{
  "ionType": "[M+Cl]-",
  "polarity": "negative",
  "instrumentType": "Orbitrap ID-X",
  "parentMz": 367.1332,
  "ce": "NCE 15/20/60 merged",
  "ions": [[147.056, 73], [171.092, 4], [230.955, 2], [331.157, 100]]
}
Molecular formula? C20H20N4O
Structural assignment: Cc1ccc2oc(N3CCC(c4nc5ccccc5[nH]4)CC3)nc2c1
